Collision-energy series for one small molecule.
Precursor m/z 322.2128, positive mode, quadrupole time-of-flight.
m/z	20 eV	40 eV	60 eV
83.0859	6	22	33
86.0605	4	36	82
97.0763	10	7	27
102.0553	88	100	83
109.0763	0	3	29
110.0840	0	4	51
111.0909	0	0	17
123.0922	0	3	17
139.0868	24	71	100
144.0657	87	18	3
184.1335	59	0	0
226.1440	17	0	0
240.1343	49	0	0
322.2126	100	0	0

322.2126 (C17H28N3O3+) rules the low-energy spectrum, and 139.0868 (C7H11N2O+) rules the high-energy one.
Precursor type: [M+H]+. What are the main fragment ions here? 240.1343 C11H18N3O3+, 226.1440 C12H20NO3+, 184.1335 C10H18NO2+, 144.0657 C6H10NO3+, 139.0868 C7H11N2O+, 123.0922 C7H11N2+, 110.0840 C6H10N2+, 109.0763 C6H9N2+. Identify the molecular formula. C17H27N3O3. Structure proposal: Cc1n[nH]c(C)c1C1COCCN1C(=O)COC1CCCCC1.
